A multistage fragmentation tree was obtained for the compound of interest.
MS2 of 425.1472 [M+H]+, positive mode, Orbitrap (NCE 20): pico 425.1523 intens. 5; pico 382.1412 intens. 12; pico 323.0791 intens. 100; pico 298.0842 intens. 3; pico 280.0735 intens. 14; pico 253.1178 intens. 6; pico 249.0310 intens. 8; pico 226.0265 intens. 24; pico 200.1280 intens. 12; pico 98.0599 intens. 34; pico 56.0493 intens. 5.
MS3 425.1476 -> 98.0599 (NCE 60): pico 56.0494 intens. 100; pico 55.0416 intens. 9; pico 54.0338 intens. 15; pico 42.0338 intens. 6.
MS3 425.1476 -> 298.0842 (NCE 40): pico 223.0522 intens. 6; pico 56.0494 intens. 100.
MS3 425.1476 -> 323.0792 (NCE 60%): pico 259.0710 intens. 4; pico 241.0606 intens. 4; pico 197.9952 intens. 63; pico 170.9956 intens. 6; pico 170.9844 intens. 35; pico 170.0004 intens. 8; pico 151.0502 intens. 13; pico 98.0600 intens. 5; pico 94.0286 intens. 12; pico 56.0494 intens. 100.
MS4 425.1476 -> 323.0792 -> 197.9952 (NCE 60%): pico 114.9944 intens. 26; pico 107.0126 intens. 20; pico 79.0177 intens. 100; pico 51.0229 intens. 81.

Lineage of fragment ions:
C20H26ClN2O6+ -(C15H18ClNO5)-> C5H8NO+
C20H26ClN2O6+ -(C6H9NO2)-> C14H17ClNO4+
C20H26ClN2O6+ -(C5H10O2)-> C15H16ClN2O4+ -(C7H11NO)-> C8H5ClNO3+
1. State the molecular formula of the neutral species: C20H25ClN2O6
2. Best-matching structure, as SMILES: CCOc1cc(C2NC(=O)N(C)C(C)=C2C(=O)OCC2CCCO2)cc(Cl)c1O
